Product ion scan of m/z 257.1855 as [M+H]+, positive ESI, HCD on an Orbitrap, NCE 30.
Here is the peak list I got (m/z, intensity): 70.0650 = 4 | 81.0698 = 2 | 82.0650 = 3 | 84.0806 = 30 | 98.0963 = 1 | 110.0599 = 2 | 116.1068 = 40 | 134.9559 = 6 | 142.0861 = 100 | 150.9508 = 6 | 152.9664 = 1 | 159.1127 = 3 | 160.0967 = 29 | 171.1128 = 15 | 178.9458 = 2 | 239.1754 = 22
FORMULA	C13H24N2O3
SMILES	COC1CCCN(C(=O)NCCC2(O)CCC2)C1
